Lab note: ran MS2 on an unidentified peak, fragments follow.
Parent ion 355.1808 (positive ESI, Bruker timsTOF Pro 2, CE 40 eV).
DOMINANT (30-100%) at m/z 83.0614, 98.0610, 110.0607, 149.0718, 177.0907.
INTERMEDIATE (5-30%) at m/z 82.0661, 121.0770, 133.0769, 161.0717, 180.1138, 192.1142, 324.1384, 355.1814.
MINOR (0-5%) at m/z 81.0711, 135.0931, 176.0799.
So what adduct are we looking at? [M+H]+. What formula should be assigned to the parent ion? C16H27N4O3S+. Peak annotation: 149.0718 C8H9N2O+, 110.0607 C6H8NO+, 98.0610 C5H8NO+. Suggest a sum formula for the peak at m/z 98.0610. C5H8NO+. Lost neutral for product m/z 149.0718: C8H18N2O2S. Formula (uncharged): C16H26N4O3S. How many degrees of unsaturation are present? 6. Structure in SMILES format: C1CCCC1CS(=O)(=O)NCC1CC(=O)N(C)C1c1nccn1C.
